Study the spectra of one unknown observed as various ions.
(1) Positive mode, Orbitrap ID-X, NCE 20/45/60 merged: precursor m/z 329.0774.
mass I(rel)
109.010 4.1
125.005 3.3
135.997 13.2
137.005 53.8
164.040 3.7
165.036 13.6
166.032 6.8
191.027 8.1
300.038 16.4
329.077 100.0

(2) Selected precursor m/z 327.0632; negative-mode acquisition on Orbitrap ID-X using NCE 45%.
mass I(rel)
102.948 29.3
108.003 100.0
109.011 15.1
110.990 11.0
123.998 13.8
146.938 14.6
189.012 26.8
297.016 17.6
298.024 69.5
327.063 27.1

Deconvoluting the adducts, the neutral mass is 328.0701 from 329.0774 as [M+H]+; 328.0705 from 327.0632 as [M-H]-.
Formula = C17H16N2OS2
Fragments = from the [M+H]+ precursor, 300.038 C15H12N2OS2+; 191.027 C9H7N2OS+; 165.036 C9H9OS+; 137.005 C7H5OS+; 135.997 C7H4OS+
Smiles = N(C(=O)c1cccc(SCC)c1)c1ccc2nc(C)sc2c1
